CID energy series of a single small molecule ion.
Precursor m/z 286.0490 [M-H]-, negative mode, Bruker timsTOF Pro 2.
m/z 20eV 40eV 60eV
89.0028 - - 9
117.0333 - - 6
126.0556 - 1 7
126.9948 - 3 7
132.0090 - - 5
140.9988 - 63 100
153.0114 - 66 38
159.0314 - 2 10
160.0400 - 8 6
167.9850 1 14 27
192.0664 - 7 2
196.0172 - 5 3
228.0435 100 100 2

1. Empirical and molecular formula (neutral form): C12H14ClNO5
2. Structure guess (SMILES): COC(C)C(=O)Nc1ccc(OCC(=O)O)c(Cl)c1
3. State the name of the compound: 2-[2-chloro-4-(2-methoxypropanamido)phenoxy]acetic acid
